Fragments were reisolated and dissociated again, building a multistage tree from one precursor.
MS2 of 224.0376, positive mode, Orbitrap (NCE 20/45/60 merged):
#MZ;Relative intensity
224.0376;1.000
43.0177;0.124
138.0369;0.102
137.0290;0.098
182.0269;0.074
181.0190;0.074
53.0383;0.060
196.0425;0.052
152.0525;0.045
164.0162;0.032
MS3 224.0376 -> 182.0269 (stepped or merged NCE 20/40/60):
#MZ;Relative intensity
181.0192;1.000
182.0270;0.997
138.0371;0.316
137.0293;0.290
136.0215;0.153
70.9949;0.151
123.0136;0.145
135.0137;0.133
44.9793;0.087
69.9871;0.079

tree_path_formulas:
C10H10NO3S+ -(C2H2O)-> C8H8NO2S+
adduct: [M+H]+
formula: C10H9NO3S
smiles: Cc1ccc(-c2nc(C)c(C(=O)O)s2)o1
